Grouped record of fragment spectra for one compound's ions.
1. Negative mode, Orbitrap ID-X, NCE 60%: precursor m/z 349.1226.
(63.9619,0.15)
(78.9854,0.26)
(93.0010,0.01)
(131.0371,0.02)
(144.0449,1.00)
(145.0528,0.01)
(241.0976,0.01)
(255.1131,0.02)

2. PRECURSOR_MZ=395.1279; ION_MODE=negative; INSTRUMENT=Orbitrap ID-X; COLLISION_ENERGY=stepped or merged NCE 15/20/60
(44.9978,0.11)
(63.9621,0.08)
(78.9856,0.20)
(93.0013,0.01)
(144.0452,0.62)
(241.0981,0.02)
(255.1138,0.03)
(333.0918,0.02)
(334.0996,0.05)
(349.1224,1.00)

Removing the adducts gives 350.1299 from 349.1226 as [M-H]-, 350.1297 from 395.1279 as [M+HCOO]-.
Q: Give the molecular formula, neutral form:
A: C17H22N2O4S
Q: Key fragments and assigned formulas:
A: from the [M-H]- precursor, 144.0449 C9H6NO-; 78.9854 CH3O2S-; 63.9619 O2S-
Q: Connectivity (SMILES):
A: S(C)(=O)(=O)CC1CCN(C(=O)Cc2c[nH]c3ccc(OC)cc23)C1
